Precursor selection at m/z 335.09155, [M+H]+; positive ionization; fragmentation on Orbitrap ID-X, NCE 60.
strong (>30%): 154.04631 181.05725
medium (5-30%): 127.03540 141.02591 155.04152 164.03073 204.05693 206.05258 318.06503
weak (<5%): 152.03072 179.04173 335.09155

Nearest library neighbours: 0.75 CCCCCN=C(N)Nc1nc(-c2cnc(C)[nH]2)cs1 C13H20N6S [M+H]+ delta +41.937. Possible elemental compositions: C16H10F4N4 (+0.3 ppm), C8H21Cl2N6O2P (+0.6 ppm), C14H15N4O4P (+3.5 ppm), C15H14F4O4 (+4.3 ppm); 48 CHNOPSFCl formulas within 5 ppm. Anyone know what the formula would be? C16H10F4N4. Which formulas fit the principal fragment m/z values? 318.06503 C16H8F4N3+, 206.05258 C10H6F2N3+. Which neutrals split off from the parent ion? H3N (ammonia) to 318.06503. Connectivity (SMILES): Fc1cc(F)cc(Nc2ccnc(Nc3cc(F)cc(F)c3)n2)c1.
